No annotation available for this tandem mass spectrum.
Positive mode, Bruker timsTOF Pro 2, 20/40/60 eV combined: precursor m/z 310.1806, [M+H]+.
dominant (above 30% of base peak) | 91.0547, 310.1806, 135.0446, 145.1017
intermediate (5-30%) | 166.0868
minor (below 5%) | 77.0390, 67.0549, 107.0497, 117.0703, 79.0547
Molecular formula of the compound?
C20H23NO2
Elucidated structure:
CN(Cc1cccc(C(=O)O)c1)C1CCCC1c1ccccc1
Compound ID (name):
3-{[methyl(2-phenylcyclopentyl)amino]methyl}benzoic acid
